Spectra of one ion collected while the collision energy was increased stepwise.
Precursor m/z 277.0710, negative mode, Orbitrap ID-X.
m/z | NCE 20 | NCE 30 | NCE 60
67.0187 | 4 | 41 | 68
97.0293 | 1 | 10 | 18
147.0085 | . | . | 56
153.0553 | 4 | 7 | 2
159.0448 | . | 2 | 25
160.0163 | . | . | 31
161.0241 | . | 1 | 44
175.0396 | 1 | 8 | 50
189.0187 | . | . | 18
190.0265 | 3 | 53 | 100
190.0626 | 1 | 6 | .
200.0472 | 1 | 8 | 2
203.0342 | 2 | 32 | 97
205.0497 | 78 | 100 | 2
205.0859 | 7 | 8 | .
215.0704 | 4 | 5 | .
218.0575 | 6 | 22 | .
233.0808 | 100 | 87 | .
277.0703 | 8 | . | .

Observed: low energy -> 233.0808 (C13H13O4-) base peak; high energy -> 190.0265 (C10H6O4-) base peak.
- So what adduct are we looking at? [M-H]-
- Peak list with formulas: 233.0808 C13H13O4-; 218.0575 C12H10O4-; 205.0497 C11H9O4-; 203.0342 C11H7O4-; 190.0265 C10H6O4-; 189.0187 C10H5O4-; 175.0396 C10H7O3-; 161.0241 C9H5O3-
- Proposed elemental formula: C14H14O6
- SMILES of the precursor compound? c1(CCC(=O)O)cc(=O)c2c(OC)cc(OC)cc2o1
